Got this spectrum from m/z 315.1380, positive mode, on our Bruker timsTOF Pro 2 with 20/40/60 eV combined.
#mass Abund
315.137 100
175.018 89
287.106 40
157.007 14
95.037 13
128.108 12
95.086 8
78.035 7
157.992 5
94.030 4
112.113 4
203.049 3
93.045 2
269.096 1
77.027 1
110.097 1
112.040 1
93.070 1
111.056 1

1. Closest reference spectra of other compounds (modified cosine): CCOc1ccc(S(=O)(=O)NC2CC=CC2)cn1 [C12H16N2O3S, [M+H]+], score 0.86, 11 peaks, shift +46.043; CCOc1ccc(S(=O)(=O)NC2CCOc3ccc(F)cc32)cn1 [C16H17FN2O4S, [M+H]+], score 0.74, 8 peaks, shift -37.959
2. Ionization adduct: [M+H]+
3. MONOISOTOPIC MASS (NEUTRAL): 314.1300
4. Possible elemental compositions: C13H20FN4O2P (-0.2 ppm), C14H20ClFN4O (-0.8 ppm), C14H22N2O4S (+2.2 ppm), C12H19FN6OS (-5.7 ppm); 47 CHNOPSFCl formulas within 10 ppm
5. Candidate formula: C14H22N2O4S
6. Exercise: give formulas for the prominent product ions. 287.106 C12H19N2O4S+; 157.992 C5H4NO3S+; 157.007 C5H5N2O2S+; 128.108 C7H14NO+; 95.086 C7H11+; 95.037 C5H5NO+; 94.030 C5H4NO+; 78.035 C5H4N+
7. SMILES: CCOc1ccc(S(=O)(=O)NC2CCC(CO)CC2)cn1
